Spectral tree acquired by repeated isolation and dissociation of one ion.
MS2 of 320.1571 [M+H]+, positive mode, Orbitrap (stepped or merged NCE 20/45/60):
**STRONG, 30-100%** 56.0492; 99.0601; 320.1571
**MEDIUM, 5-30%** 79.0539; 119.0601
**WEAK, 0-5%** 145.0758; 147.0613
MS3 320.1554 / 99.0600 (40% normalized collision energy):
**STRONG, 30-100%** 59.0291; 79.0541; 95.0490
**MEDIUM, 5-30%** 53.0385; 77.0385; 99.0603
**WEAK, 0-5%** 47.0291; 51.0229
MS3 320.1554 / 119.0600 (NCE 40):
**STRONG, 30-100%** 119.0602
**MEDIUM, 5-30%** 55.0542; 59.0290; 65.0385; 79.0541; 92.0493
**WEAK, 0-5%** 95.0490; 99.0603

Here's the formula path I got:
C17H20F2N3O+, minus C11H12FN3O gives C6H8F+
C17H20F2N3O+, minus C10H13F2NO gives C7H7N2+
{"formula": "C17H19F2N3O", "smiles": "O=C(C1CCC(F)(F)CC1)N1CC(n2cnc3ccccc32)C1"}
